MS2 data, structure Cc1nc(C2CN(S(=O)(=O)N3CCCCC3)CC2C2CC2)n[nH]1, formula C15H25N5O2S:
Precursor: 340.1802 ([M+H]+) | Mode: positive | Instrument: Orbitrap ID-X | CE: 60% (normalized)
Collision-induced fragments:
INTENSE (above 30% of base peak): [162.1025 148.0868 135.0788 134.0710 108.0805 86.0962 84.0553]
MODERATE (5-30%): [161.0819 160.0865 150.1024 147.0788 136.0868 122.0711 114.0658 97.0631 94.0648 84.0805 80.0492 79.0539 42.0337]
